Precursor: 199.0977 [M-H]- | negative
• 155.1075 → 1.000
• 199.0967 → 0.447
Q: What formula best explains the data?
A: C10H16O4
Q: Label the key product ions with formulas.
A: 155.1075 C9H15O2-
Q: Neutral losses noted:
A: CO2 (carbon dioxide) to 155.1075
Q: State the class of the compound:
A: Organic acids and derivatives / Carboxylic acids and derivatives
Q: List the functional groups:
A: carboxylic acid
Q: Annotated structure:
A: C1(C(=O)O)CCC(C)(C(=O)O)C1(C)C
Q: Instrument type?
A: Orbitrap ID-X, MSn scans merged into one pseudo-MS2
Q: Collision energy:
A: stepped or merged NCE 20/40/45/60
